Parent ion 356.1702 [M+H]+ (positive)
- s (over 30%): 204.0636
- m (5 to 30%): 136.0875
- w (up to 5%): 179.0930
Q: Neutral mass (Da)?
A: 355.1620
Q: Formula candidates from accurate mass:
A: C16H20F3N5O (+2.6 ppm), C18H26FNO3S (+3.3 ppm), C14H29NO7S (-10.0 ppm); 46 CHNOPSFCl formulas within 10 ppm
Q: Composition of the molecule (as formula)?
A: C16H20F3N5O
Q: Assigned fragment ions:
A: 204.0636 C9H9F3NO+; 179.0930 C8H11N4O+
Q: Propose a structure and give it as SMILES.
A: Cc1cc(C(=O)NCCc2nnc3n2CCC3)c(C)n1CC(F)(F)F
Q: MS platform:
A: Bruker timsTOF Pro 2
Q: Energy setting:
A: 40 eV
Q: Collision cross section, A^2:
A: 184.9
